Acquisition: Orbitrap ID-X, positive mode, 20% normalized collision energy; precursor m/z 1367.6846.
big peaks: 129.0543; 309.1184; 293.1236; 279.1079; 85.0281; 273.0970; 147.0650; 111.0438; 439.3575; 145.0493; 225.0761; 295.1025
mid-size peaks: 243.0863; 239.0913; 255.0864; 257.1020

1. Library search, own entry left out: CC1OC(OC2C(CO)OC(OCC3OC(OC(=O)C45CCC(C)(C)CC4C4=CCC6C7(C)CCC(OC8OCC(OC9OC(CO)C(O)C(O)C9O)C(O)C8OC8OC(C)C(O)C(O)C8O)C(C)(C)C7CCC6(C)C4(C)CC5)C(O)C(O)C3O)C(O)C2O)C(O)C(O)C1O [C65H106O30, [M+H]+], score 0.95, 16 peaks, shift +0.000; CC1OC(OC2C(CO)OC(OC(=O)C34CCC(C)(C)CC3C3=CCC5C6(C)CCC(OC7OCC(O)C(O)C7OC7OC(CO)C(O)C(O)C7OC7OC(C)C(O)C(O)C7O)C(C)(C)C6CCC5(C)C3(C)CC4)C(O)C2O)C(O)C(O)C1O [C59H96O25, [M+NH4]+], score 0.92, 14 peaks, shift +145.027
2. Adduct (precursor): [M+H]+
3. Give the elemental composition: C65H106O30
4. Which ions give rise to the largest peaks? 309.1184 C12H21O9+, 293.1236 C12H21O8+, 129.0543 C6H9O3+
5. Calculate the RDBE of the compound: 13
6. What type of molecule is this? Lipids and lipid-like molecules > Prenol lipids
7. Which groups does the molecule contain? ester, alcohol, glycoside
8. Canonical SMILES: CC1OC(OC2C(CO)OC(OCC3OC(OC(=O)C45CCC(C)(C)CC4C4=CCC6C7(C)CCC(OC8OCC(O)C(O)C8OC8OC(CO)C(O)C(O)C8OC8OC(C)C(O)C(O)C8O)C(C)(C)C7CCC6(C)C4(C)CC5)C(O)C(O)C3O)C(O)C2O)C(O)C(O)C1O
9. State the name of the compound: Raddeanoside R8
